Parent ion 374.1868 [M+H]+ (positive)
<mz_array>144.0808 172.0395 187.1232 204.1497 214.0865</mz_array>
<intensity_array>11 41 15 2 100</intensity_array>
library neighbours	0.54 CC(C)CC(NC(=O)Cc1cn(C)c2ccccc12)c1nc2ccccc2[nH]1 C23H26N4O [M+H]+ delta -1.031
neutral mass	373.1790
formula	C23H23N3O2
rdbe	14
class	Isoquinolones and derivatives
groups	amide, benzene ring, pyridine, indole
smiles	CC(C)n1cc(C(=O)NCCc2c[nH]c3ccccc23)c2ccccc2c1=O
instrument	Orbitrap ID-X
collision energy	30% (normalized)
